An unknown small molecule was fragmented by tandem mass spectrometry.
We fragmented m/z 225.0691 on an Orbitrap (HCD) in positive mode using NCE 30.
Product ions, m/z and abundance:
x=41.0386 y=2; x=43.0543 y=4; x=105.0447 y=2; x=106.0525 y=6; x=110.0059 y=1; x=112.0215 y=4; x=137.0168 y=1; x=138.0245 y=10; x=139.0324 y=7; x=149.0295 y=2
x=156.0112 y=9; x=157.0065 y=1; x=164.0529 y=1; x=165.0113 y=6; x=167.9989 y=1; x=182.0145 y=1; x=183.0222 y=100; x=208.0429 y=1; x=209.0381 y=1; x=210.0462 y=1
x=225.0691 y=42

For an [M+H]+ ion, the uncharged species has mass 225.0691 - 1.0073 = 224.0618 Da.
For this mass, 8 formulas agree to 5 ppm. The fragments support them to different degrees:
C10H12N2O2S -0.6 ppm, 99%
C9H14ClFO3 +1.2 ppm, 75%
C8H6F2N6 -1.7 ppm, 78%
Second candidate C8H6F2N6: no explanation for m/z 138.0245. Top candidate C10H12N2O2S: C6H6N2S+.
Record: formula C10H12N2O2S; mass accuracy -0.6 ppm; RDBE 6; chosen by fragment support.
Subformula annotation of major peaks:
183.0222 C7H7N2O2S+, loss of propene (C3H6)
165.0113 C7H5N2OS+, loss of C3H8O
139.0324 C6H7N2S+, loss of C4H6O2
138.0245 C6H6N2S+, loss of C4H7O2
43.0543 C3H7+, loss of C7H6N2O2S
Assign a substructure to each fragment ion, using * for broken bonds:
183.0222 *c1nn(C)c2sc(C(=O)O)cc12
165.0113 *C(=O)c1cc2c(*)nn(C)c2s1
139.0324 *c1cc2c(*)nn(C)c2s1
138.0245 *c1cc2c(*)nn(C)c2s1
Solution: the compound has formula C10H12N2O2S and SMILES CC(C)c1nn(C)c2sc(C(=O)O)cc12.
